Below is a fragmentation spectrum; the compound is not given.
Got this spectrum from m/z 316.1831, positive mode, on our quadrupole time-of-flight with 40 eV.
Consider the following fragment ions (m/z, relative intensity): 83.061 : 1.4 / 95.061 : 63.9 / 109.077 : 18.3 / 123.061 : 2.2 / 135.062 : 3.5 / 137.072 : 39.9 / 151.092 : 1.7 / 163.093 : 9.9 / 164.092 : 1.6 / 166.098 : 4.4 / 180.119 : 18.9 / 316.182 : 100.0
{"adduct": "[M+H]+", "formula": "C18H22FN3O", "smiles": "CC1CN(C(=O)CCc2cncn2C)CCc2ccc(F)cc21", "name": "1-(8-fluoro-1-methyl-2,3,4,5-tetrahydro-1H-3-benzazepin-3-yl)-3-(1-methyl-1H-imidazol-5-yl)propan-1-one"}
